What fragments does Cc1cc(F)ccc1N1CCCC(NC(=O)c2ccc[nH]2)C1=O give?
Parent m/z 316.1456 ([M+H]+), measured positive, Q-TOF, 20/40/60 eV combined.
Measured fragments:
{70.065, 3} "C4H8N+",
{94.029, 19} "C5H4NO+",
{109.045, 3} "C7H6F+",
{136.056, 6} "C8H7FN+",
{178.104, 49} "C11H13FN+",
{205.115, 25} "C12H14FN2+",
{206.098, 2} "C12H13FNO+",
{223.125, 100} "C12H16FN2O+",
{249.104, 29} "C13H14FN2O2+",
{298.136, 5} "C17H17FN3O+",
{316.146, 20} "C17H19FN3O2+"
CCS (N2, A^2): 173.3
